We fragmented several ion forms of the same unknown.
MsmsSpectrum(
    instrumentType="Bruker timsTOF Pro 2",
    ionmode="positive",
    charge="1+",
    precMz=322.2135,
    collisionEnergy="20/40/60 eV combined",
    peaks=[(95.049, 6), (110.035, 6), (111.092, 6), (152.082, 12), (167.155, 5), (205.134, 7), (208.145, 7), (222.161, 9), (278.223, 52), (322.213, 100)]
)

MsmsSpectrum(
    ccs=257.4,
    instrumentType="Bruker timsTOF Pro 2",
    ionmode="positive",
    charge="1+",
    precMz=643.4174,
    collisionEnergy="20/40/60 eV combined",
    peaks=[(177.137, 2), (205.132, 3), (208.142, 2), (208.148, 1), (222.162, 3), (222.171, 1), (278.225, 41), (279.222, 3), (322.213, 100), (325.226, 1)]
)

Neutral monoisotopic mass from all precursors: 321.2062 from 322.2135 as [M+H]+, 321.2051 from 643.4174 as [2M+H]+.
- Which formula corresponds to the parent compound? C17H27N3O3
- Assign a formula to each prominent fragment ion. from the [2M+H]+ precursor, 322.213 C17H28N3O3+; 278.225 C16H28N3O+; 205.132 C12H17N2O+
- Structure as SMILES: CC(C)Cn1ncc(NC(=O)C2(C(=O)O)CCCC2)c1C(C)C
